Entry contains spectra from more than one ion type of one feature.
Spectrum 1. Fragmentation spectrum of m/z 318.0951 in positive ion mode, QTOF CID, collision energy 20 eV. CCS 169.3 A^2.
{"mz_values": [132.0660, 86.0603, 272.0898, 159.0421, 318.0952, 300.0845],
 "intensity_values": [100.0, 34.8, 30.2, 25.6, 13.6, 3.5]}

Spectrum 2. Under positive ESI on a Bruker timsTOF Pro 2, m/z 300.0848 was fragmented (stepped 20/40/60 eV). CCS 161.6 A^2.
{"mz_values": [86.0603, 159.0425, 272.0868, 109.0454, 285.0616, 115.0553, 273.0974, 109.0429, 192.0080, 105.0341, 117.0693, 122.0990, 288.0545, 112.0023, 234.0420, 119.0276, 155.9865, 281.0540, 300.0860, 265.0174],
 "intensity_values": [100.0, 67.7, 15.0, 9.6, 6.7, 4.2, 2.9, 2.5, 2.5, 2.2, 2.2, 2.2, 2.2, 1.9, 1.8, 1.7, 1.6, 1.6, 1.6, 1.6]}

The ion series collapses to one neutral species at 317.0878 from 318.0951 as [M+H]+, 317.0881 from 300.0848 as [M+H-H2O]+.
Assigned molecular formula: C14H14F3NO4. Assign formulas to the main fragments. from the [M+H]+ precursor, 300.0845 C14H13F3NO3+; 272.0898 C13H13F3NO2+; 159.0421 C8H6F3+; 132.0660 C5H10NO3+; 86.0603 C4H8NO+. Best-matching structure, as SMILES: O=C(O)C1COCCN1C(=O)Cc1ccc(C(F)(F)F)cc1.
